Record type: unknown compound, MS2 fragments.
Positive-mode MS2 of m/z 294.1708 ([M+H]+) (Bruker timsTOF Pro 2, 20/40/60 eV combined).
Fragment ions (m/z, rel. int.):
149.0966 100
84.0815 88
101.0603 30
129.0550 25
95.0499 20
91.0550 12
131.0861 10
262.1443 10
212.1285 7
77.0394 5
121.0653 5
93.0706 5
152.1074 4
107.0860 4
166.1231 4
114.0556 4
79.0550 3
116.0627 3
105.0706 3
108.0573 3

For [M+H]+ the neutral molecule weighs 294.1708 - 1.0073 = 293.1635.
Filtering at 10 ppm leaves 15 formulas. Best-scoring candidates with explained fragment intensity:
C16H23NO4 +2.8 ppm, 100%
C14H20FN5O -5.7 ppm, 78%
C10H24N5O3P +6.3 ppm, 61%
C16H24ClN3 -8.0 ppm, 70%
C9H20FN7O3 +8.0 ppm, 93%
C16H23NO4 was retained as the molecular formula: +2.8 ppm, RDBE 6, best fragment agreement.
Proposed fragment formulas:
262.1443 C15H20NO3+, loss of methanol (CH4O)
212.1285 C11H18NO3+, loss of C5H6O
149.0966 C10H13O+, loss of C6H11NO3
131.0861 C10H11+, loss of C6H13NO4
129.0550 C6H9O3+, loss of C10H15NO
101.0603 C5H9O2+, loss of C11H15NO2
95.0499 C6H7O+, loss of C10H17NO3
91.0550 C7H7+, loss of C9H17NO4
84.0815 C5H10N+, loss of C11H14O4; tetrahydropyridinium (piperidine type)
Structural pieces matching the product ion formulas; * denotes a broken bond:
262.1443 *C(=O)CCCC(=O)N1CCCCC1c1ccc(C)o1
212.1285 *C1CCCCN1C(=O)CCCC(=O)OC
149.0966 *CCCCC(*)c1ccc(C)o1
129.0550 *C(=O)CCCC(=O)OC
Here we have methyl 5-[2-(5-methylfuran-2-yl)piperidin-1-yl]-5-oxopentanoate, C16H23NO4, whose SMILES is COC(=O)CCCC(=O)N1CCCCC1c1ccc(C)o1.
